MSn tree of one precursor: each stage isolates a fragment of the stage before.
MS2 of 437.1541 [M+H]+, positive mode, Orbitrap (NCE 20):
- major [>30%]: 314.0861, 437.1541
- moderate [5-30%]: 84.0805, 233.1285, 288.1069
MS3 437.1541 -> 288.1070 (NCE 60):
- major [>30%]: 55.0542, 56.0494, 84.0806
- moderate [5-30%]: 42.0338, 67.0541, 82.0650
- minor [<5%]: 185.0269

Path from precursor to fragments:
C19H20F3N6O3+ -(C8H7NO2)-> C11H13F3N5O+
- Formula: C19H19F3N6O3
- SMILES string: n12nc(OCC3CCN(C(=O)Nc4ccccc4OC)C3)ccc1nnc2C(F)(F)F
